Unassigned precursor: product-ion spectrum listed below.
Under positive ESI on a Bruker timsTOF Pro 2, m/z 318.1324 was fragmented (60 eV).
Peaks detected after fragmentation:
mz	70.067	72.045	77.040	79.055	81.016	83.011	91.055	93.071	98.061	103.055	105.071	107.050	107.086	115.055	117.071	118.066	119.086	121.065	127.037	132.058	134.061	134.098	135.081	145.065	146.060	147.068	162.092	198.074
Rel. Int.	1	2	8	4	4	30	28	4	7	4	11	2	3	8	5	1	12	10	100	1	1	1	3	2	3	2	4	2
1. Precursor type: [M+H]+
2. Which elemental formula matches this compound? C15H18F3NO3
3. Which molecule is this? 1-(7-methyl-2,3,4,5-tetrahydro-1,4-benzoxazepin-4-yl)-2-(2,2,2-trifluoroethoxy)propan-1-one
4. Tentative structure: Cc1ccc2c(c1)CN(C(=O)C(C)OCC(F)(F)F)CCO2
